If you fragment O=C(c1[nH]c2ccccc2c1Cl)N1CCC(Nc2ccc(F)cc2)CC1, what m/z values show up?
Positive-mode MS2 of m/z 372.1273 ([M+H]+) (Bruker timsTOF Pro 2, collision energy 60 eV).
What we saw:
weak (<5%): [164.027]
medium (5-30%): [84.081 [C5H10N+]]
strong (>30%): [123.000 / 150.011 [C8H5ClN+] / 178.006 [C9H5ClNO+]]
CCS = 186.8
